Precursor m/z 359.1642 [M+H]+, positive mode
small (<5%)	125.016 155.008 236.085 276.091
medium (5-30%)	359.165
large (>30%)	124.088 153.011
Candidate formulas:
C19H23ClN4O (+2.5 ppm), C14H23FN6O2S (-5.0 ppm), C16H33Cl2O2P (-7.3 ppm), C13H28Cl2N4O3 (+8.6 ppm), C12H28ClN4O4P (+9.1 ppm); 73 CHNOPSFCl formulas within 10 ppm
From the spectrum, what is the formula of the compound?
C19H23ClN4O
What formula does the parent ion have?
C19H24ClN4O+
Double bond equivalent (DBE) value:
10
2D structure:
Cc1ccc(C(=O)N2CCCCC2c2nnc3n2CCCC3)c(Cl)c1
Instrument:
Bruker timsTOF Pro 2
Which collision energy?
40 eV
Collision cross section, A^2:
184.6
